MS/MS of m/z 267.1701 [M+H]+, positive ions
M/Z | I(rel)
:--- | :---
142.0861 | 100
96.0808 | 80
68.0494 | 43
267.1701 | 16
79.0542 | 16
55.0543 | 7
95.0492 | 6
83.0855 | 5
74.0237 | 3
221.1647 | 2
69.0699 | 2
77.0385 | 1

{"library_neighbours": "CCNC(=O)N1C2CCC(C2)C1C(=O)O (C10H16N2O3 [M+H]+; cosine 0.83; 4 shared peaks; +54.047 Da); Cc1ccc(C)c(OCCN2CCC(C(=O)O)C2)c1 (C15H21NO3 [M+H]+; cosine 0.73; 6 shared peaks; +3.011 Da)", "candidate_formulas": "C12H24F2N2S (0.0 ppm), C14H22N2O3 (-0.8 ppm), C8H23N6O2P (+3.1 ppm); 6 CHNOPSFCl formulas within 5 ppm", "formula": "C14H22N2O3", "fragments": "142.0861 C7H12NO2+, 96.0808 C6H10N+, 79.0542 C6H7+, 68.0494 C4H6N+, 55.0543 C4H7+", "groups": "carboxylic acid; urea; piperidine; pyrrolidine", "smiles": "O=C(O)C1C2CCC(C2)N1C(=O)NC1CCCCC1", "instrument": "Orbitrap ID-X, MSn scans merged into one pseudo-MS2", "collision_energy": "NCE 20/30/40/60 merged"}
